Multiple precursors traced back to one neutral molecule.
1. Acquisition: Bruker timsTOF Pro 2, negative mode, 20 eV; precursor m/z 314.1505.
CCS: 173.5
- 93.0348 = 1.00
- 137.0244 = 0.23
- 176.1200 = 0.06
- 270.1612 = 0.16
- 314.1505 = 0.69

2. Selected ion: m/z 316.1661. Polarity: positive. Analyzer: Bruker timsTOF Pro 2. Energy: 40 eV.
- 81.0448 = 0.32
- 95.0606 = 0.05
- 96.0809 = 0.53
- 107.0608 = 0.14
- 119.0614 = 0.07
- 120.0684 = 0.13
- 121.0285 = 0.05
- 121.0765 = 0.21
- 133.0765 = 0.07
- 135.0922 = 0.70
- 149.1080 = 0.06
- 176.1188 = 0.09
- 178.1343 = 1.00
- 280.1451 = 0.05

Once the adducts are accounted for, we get 315.1578 from 314.1505 as [M-H]-, 315.1588 from 316.1661 as [M+H]+.
Formula	C17H21N3O3
Fragments	from the [M+H]+ precursor, 178.1343 C10H16N3+, 135.0922 C8H11N2+, 121.0765 C7H9N2+, 96.0809 C6H10N+, 81.0448 C4H5N2+
Smiles	O=C(O)c1ccccc1OCCN1CCCC(c2ccn[nH]2)C1
Name	2-{2-[3-(1H-pyrazol-5-yl)piperidin-1-yl]ethoxy}benzoic acid
